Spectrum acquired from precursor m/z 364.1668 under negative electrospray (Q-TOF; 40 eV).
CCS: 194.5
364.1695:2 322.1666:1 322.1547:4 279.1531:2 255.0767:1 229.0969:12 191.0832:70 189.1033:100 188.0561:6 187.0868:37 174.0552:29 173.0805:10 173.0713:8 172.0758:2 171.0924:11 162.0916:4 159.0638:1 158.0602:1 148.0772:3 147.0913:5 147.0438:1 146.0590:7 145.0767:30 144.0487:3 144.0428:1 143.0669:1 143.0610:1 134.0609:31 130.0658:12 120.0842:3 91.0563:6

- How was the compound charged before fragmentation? [M-H]-
- Deduce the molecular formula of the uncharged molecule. C21H23N3O3
- What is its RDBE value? 12
- What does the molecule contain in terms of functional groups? amide; benzene ring
- Translate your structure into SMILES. CC(=O)Nc1cccc2c1CCN(C(=O)CNC(=O)c1ccccc1C)C2
- What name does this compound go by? N-[2-(5-acetamido-1,2,3,4-tetrahydroisoquinolin-2-yl)-2-oxoethyl]-2-methylbenzamide
